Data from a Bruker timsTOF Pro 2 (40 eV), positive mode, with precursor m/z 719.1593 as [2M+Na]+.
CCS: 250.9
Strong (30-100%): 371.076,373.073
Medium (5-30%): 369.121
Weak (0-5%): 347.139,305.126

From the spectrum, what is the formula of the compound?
C15H16ClF3N2O2
Deduce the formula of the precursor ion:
C30H32Cl2F6N4NaO4+
Index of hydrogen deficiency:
7
